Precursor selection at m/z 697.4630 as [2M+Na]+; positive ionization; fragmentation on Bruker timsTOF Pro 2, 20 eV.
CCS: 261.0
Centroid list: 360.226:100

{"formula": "C18H31N3O3"}
